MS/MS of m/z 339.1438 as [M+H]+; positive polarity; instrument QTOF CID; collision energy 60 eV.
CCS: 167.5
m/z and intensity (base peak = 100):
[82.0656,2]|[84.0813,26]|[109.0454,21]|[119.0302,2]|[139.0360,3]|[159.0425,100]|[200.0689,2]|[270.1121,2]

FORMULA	C16H17F3N4O
GROUPS	amide; benzene ring; pyrrolidine; trifluoromethyl
SMILES	O=C(Cc1ccc(C(F)(F)F)cc1)N1CCCC1Cn1ccnn1
